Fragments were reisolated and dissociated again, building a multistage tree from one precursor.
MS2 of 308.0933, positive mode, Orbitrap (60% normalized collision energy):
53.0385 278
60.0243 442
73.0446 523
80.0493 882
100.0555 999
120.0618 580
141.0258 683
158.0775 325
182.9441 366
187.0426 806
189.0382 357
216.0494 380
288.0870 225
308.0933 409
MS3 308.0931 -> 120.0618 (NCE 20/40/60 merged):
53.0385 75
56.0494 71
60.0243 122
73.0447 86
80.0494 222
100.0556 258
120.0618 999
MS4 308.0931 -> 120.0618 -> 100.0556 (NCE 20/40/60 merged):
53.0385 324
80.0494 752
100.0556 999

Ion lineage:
C11H11F5N5+ -(C6H3F3N4)-> C5H8F2N+ -(FH)-> C5H7FN+
Which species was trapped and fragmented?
[M+H]+
Formula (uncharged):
C11H10F5N5
Proposed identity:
4,4-difluoro-1-[3-(trifluoromethyl)-[1,2,4]triazolo[4,3-b]pyridazin-6-yl]piperidine
Canonical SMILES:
FC1(F)CCN(c2ccc3nnc(C(F)(F)F)n3n2)CC1
